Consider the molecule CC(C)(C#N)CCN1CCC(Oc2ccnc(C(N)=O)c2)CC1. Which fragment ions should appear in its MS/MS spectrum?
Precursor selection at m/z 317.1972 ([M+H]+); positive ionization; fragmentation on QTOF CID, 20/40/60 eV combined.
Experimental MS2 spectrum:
317.1976=1.00 [C17H25N4O2+]
179.1545=0.50 [C11H19N2+]
111.1045=0.12 [C7H13N+]
96.0809=0.11 [C6H10N+]
125.1077=0.11 [C7H13N2+]
98.0965=0.09 [C6H12N+]
94.0291=0.07 [C5H4NO+]
112.1115=0.06 [C7H14N+]
139.0501=0.05 [C6H7N2O2+]
151.1241=0.05 [C9H15N2+]
83.0725=0.04 [C5H9N+]
122.0238=0.04 [C6H4NO2+]
